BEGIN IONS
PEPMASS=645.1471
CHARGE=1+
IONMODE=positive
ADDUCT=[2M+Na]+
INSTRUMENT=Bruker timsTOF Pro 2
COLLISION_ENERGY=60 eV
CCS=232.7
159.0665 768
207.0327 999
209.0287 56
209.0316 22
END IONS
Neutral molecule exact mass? 311.0792. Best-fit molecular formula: C15H15F2NO2S.
